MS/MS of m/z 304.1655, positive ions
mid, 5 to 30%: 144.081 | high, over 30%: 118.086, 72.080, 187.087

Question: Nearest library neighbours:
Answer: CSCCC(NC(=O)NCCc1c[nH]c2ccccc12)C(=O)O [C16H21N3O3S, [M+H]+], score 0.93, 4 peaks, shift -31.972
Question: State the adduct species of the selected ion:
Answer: [M+H]+
Question: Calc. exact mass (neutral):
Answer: 303.1583
Question: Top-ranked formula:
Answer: C16H21N3O3
Question: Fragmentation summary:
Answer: 187.087 C11H11N2O+; 118.086 C5H12NO2+; 72.080 C4H10N+
Question: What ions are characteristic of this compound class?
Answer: 72.080 = valine immonium
Question: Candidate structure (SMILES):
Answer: CC(C)C(NC(=O)NCCc1c[nH]c2ccccc12)C(=O)O
Question: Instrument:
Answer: Orbitrap ID-X
Question: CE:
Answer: 20% (normalized)
